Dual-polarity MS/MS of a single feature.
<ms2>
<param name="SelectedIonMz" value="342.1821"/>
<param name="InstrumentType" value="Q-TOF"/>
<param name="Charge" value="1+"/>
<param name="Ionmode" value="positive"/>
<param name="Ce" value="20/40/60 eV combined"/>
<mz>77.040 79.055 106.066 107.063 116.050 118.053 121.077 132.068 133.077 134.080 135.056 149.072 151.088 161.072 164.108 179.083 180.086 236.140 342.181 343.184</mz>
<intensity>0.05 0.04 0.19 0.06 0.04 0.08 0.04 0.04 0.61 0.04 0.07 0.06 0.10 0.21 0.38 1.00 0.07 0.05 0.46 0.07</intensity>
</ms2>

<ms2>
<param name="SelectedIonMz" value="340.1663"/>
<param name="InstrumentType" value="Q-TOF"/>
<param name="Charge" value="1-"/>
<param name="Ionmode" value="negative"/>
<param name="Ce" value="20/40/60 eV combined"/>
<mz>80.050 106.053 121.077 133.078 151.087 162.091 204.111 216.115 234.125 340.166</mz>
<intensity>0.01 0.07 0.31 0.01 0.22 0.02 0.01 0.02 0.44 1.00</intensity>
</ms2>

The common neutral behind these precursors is 341.1748 from 342.1821 as [M+H]+; 341.1736 from 340.1663 as [M-H]-.
formula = C19H23N3O3
fragments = from the [M-H]- precursor, 234.125 C12H16N3O2-, 151.087 C8H11N2O-, 121.077 C7H9N2-
smiles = c1cccc2c1OC(C)CN(C(=O)c1c[nH]nc1C1CCOCC1)C2
